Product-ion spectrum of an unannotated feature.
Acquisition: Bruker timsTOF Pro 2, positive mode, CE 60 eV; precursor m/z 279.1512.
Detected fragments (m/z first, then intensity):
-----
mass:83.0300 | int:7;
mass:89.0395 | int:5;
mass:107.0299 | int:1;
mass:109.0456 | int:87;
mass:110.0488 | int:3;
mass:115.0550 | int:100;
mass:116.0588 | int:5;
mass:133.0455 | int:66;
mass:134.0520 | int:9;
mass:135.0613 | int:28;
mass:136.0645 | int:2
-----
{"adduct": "[M+H]+", "formula": "C15H19FN2O2", "smiles": "C(N)(=O)C1C(C)OCCN1CC=Cc1ccc(F)cc1"}
